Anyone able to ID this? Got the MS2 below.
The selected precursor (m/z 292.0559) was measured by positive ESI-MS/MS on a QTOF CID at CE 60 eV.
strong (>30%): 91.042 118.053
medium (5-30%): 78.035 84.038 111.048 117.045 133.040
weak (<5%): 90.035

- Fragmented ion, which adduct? [M+H]+
- Assigned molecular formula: C13H10FN3O2S
- Proposed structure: c1[nH]c2ncccc2c1S(=O)(=O)Nc1ccc(F)cc1
